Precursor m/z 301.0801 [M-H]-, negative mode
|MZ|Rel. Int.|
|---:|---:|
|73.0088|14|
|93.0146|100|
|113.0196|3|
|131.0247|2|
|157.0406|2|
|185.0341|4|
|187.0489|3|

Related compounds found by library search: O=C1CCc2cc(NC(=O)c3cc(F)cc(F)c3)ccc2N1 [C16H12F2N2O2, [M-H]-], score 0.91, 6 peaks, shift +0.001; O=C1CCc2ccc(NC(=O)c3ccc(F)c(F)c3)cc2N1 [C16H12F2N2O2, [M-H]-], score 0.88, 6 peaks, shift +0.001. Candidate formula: C16H12F2N2O2. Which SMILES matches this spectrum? O=C1CCc2cc(NC(=O)c3ccc(F)cc3F)ccc2N1. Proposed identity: 2,4-difluoro-N-(2-oxo-1,2,3,4-tetrahydroquinolin-6-yl)benzamide. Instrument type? Bruker timsTOF Pro 2. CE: 60 eV. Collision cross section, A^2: 171.0.
